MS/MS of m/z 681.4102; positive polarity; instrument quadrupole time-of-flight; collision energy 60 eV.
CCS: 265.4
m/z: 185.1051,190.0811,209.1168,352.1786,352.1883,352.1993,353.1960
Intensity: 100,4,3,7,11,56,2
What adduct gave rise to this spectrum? [2M+Na]+. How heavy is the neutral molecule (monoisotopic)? 329.2103. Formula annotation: C19H27N3O2. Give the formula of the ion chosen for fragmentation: C38H54N6NaO4+. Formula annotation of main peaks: 352.1993 C19H27N3NaO2+; 185.1051 C10H14N2Na+. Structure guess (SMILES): Cc1cccc(C2CCCN2C(=O)NC2CCOC(C3CC3)C2)n1.
